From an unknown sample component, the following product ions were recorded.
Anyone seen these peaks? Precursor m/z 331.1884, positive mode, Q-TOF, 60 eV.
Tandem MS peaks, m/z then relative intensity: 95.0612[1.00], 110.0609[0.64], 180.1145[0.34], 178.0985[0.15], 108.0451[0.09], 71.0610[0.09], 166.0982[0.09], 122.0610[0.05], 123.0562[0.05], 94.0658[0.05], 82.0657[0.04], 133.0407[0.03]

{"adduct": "[M+H]+", "formula": "C16H22N6O2", "name": "1-{3-[2-(dimethylamino)-6-hydroxypyrimidin-4-yl]pyrrolidin-1-yl}-2-(1-methyl-1H-pyrazol-3-yl)ethan-1-one", "smiles": "CN(C)c1nc(O)cc(C2CCN(C(=O)Cc3ccn(C)n3)C2)n1"}
